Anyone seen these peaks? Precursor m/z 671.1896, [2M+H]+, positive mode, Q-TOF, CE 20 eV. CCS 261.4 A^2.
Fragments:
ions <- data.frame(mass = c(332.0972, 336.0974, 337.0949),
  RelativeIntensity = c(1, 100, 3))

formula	C18H13N3O4
